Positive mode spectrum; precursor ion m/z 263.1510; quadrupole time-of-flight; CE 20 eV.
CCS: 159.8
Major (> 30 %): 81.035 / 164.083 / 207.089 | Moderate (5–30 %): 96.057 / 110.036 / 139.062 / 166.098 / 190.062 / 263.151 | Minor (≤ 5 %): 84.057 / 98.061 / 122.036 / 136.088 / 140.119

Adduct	[M+H]+
Formula	C13H18N4O2
Groups	urea; furan; pyrazole
Smiles	CCC(C)n1nccc1NC(=O)NCc1ccoc1
Name	3-[1-(butan-2-yl)-1H-pyrazol-5-yl]-1-[(furan-3-yl)methyl]urea
